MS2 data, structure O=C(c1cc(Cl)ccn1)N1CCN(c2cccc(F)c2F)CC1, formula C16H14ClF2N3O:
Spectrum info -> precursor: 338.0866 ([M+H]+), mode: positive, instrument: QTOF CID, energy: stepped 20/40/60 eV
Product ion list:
111.995 / 100%
183.033 / 83%
338.087 / 39%
139.006 / 20%
139.990 / 18%
295.045 / 18%
209.048 / 15%
156.063 / 11%
76.018 / 11%
320.077 / 7%
